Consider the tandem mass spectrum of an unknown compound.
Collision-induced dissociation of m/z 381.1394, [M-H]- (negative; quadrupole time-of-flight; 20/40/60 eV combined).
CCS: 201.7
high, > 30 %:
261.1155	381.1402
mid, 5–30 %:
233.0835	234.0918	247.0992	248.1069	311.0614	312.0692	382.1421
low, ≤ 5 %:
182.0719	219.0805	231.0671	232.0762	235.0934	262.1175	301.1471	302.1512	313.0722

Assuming [M-H]-, subtracting the adduct gives 381.1394 + 1.0073 = 382.1467 Da for the neutral.
formula_candidates=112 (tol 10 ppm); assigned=C20H22N4O2S; error=+0.9 ppm; rdbe=12
Annotated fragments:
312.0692 C15H12N4O2S-, loss of C5H9
311.0614 C15H11N4O2S-, loss of C5H10
261.1155 C16H13N4-, loss of C4H8O2S
247.0992 C15H11N4-, loss of C5H10O2S
233.0835 C14H9N4-, loss of C6H12O2S
Substructure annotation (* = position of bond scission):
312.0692 *Nc1cccc(Nc2ncnc3ccc(S(C)(=O)=O)cc23)c1
311.0614 *Nc1cccc(Nc2ncnc3ccc(S(C)(=O)=O)cc23)c1
233.0835 *Nc1cccc(Nc2ncnc3ccc(*)cc23)c1
Everything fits CS(=O)(=O)c1ccc2ncnc(Nc3cccc(NC4CCCC4)c3)c2c1, a C20H22N4O2S molecule.
